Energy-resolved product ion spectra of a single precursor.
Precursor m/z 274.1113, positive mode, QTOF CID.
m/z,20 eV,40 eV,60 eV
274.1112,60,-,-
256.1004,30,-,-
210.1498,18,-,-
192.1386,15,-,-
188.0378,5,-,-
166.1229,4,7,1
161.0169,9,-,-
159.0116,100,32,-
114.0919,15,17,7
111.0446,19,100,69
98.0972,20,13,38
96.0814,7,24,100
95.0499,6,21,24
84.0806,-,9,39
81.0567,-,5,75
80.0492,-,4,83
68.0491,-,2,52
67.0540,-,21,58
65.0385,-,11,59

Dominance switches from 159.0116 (C6H7O3S+) to 96.0814 (C6H10N+) across the collision energy range.
1. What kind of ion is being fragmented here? [M+H]+
2. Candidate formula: C12H19NO4S
3. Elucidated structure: Cc1cc(S(=O)(=O)N2CC(C)C(CO)C2)c(C)o1
